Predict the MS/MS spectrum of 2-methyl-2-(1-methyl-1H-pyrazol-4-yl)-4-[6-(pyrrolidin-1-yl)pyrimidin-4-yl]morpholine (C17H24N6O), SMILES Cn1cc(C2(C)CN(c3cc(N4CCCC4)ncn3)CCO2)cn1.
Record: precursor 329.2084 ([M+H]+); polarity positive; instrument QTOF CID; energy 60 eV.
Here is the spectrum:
> 30 %:
93.045 [C5H5N2+], 121.077 [C7H9N2+], 135.067 [C6H7N4+], 149.086, 163.109, 177.114 [C9H13N4+], 189.114 [C10H13N4+], 191.130 [C10H15N4+], 241.122 [C12H13N6+], 269.152 [C14H17N6+]
5–30 %:
95.062 [C5H7N2+], 105.045 [C6H5N2+], 175.099 [C9H11N4+], 242.141 [C13H16N5+], 283.167 [C15H19N6+]
Collision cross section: 181.3
